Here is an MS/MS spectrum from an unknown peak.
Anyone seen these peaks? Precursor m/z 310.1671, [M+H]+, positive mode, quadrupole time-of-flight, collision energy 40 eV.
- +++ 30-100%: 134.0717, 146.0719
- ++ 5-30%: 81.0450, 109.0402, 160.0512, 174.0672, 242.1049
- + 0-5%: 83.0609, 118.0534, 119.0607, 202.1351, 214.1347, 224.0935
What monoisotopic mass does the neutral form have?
309.1590
Formula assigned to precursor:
C17H20N5O+
List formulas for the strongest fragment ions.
242.1049 C12H12N5O+; 174.0672 C9H8N3O+; 160.0512 C8H6N3O+; 146.0719 C8H8N3+; 134.0717 C7H8N3+; 109.0402 C5H5N2O+; 81.0450 C4H5N2+
What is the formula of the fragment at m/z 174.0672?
C9H8N3O+
Precursor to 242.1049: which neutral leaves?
C5H8
Formula:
C17H19N5O
DBE:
11
What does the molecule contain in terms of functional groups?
amide; benzene ring; imidazole; pyrazole
SMILES:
O=C(Cn1cccn1)Nc1nc2ccccc2n1C1CCCC1
